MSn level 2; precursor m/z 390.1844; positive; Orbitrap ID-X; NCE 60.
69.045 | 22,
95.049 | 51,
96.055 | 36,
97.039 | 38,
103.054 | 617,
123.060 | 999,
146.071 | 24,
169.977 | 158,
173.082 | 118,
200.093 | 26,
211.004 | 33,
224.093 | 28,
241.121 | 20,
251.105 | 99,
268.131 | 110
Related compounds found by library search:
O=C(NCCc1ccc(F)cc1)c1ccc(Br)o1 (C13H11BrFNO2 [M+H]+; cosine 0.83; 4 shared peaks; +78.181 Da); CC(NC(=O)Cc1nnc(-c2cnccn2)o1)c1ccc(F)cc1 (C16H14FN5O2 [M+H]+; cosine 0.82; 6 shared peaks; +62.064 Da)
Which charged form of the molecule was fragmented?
[M+H]+
Formula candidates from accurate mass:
C21H20FN7 (+1.8 ppm), C20H25ClFN5 (-2.9 ppm), C21H28NO4P (+3.9 ppm); 45 CHNOPSFCl formulas within 5 ppm
What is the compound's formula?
C21H20FN7
For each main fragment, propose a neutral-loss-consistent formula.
173.082 C9H9N4+, 123.060 C8H8F+, 103.054 C8H7+
Please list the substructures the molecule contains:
benzene ring; pyridine; pyrazole; aryl fluoride
What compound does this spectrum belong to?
ilginatinib
Compound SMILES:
c1cnc(Nc2cc(-c3cnn(C)c3)cc(NC(C)c3ccc(F)cc3)n2)cn1
